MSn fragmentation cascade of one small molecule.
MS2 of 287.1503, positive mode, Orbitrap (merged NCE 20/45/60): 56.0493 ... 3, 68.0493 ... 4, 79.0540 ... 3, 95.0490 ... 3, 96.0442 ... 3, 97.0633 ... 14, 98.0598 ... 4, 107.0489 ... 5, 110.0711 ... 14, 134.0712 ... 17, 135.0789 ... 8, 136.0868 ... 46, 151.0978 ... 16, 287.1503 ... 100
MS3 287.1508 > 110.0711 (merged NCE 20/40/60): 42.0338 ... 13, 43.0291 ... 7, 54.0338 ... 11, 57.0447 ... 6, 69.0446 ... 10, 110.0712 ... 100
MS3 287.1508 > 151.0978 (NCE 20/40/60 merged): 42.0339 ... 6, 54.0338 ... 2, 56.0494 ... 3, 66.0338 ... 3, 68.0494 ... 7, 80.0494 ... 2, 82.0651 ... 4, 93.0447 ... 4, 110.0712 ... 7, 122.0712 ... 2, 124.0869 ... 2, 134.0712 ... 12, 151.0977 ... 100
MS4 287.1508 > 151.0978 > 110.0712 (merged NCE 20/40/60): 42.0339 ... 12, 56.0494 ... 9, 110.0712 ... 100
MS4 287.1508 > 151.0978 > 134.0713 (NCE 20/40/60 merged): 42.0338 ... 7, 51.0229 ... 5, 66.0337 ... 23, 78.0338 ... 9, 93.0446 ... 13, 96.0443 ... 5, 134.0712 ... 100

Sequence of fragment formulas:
C15H19N4O2+ -(C10H11NO2)-> C5H8N3+
C15H19N4O2+ -(C8H8O2)-> C7H11N4+ -(C2H3N)-> C5H8N3+
C15H19N4O2+ -(C8H8O2)-> C7H11N4+ -(H3N)-> C7H8N3+
Which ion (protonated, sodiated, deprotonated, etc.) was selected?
[M+H]+
Which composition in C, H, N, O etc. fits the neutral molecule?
C15H18N4O2
Output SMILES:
Cc1nc2n(n1)CC(NC(=O)COc1ccccc1)CC2
